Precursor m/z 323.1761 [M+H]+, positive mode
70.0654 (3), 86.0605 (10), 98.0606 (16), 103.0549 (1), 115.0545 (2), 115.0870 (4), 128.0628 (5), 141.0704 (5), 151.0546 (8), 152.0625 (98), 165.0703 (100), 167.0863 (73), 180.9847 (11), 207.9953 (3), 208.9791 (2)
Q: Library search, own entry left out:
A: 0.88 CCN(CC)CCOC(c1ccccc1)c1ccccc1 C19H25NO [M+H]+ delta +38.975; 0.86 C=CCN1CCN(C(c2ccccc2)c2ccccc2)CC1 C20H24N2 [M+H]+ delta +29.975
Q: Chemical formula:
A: C20H22N2O2
Q: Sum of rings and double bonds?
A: 11
Q: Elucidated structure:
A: NC(=O)C1CCN(C(=O)CC(c2ccccc2)c2ccccc2)C1
Q: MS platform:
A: Bruker timsTOF Pro 2
Q: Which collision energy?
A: 60 eV
Q: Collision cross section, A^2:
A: 179.8
